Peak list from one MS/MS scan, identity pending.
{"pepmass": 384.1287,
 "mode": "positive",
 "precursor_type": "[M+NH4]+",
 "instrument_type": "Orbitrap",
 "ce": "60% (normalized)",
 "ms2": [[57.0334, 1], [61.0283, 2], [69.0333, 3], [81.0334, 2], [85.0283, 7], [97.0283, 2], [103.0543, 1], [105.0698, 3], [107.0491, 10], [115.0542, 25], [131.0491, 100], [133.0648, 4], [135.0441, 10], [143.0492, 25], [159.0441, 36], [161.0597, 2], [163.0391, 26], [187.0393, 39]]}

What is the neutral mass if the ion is [M+NH4]+? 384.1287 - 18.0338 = 366.0949 Da.
Formula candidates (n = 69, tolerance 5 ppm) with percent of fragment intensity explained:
C11H11FN10O4 0.0 ppm, 100%
C17H18O9 -0.6 ppm, 100%
C12H15N8O4P -1.4 ppm, 100%
C13H15ClN8O3 -1.9 ppm, 100%
Rather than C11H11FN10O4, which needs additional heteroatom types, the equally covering C17H18O9 is selected (-0.6 ppm, RDBE 9).
Observed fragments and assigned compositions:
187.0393 C11H7O3+, loss of C6H15NO6
163.0391 C9H7O3+, loss of C8H15NO6
159.0441 C10H7O2+, loss of C7H15NO7
143.0492 C10H7O+, loss of C7H15NO8
135.0441 C8H7O2+, loss of C9H15NO7
131.0491 C9H7O+, loss of C8H15NO8
115.0542 C9H7+, loss of C8H15NO9
107.0491 C7H7O+, loss of C10H15NO8
85.0283 C4H5O2+, loss of C13H17NO7
Verdict: c1(OC2OC(CO)C(O)C(O)C2O)c(C=CC(=O)O)ccc2occc12 (formula C17H18O9).
